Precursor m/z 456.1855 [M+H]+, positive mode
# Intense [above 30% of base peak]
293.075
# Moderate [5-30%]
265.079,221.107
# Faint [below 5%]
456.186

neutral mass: 455.1780
candidate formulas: C26H25N5OS (+0.5 ppm), C22H28ClF2N3O3 (-1.1 ppm), C12H31F2N7O5S2 (-3.1 ppm), C13H30FN3O13 (+4.3 ppm); 101 CHNOPSFCl formulas within 5 ppm
formula: C26H25N5OS
groups: amide; benzene ring; pyridine; piperazine; thiophene; pyrazole
smiles: Cc1nn(-c2ccccc2)c2c1-c1sc(C(=O)N3CCN(c4ccccn4)CC3)cc1CC2
name: 1-{8-METHYL-6-PHENYL-4H,5H,6H-THIENO[2,3-E]INDAZOLE-2-CARBONYL}-4-(PYRIDIN-2-YL)PIPERAZINE
instrument: Orbitrap ID-X
collision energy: merged NCE 20/30/60
